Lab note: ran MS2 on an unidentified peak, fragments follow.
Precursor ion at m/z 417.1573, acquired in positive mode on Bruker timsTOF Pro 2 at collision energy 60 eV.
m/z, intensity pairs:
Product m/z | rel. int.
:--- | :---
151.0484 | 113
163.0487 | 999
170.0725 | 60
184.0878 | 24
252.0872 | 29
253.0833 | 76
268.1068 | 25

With [M+H]+ as the ion type, we get M = 417.1573 - 1.0073 = 416.1500.
Mass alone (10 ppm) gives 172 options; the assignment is C18H23F3N4O2S, error +1.5 ppm, RDBE 8.
Product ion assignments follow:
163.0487 C6H6F3N2+, loss of C12H18N2O2S
151.0484 C5H6F3N2+, loss of C13H18N2O2S
Bond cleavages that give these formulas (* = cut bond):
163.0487 *Cc1nccn1CC(F)(F)F
151.0484 *c1nccn1CC(F)(F)F
Confirmed: Cc1ccc(S(=O)(=O)N2CCCCC2)cc1NCc1nccn1CC(F)(F)F (C18H23F3N4O2S).
